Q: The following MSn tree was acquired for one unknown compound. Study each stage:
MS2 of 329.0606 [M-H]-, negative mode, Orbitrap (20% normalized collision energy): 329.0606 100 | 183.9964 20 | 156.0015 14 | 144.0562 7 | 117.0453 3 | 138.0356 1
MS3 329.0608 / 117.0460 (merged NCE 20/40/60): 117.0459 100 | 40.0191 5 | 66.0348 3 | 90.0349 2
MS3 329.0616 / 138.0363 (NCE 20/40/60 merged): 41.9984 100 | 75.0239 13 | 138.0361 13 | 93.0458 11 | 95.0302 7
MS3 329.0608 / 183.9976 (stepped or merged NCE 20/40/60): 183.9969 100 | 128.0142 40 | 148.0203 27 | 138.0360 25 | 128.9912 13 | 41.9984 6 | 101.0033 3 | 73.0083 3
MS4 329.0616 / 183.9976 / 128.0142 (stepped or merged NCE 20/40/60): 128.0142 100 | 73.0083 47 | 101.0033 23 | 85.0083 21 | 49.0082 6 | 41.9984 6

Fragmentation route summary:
C16H11ClFN4O-, minus C9H6ClFN2O gives C7H5N2-
C16H11ClFN4O-, minus C8H7N3 gives C8H4ClFNO-, minus ClFH2 gives C8H2NO-
{"formula": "C16H12ClFN4O", "smiles": "O=C(NCc1ccc(F)c(Cl)c1)c1ccc(-n2cccn2)nc1"}
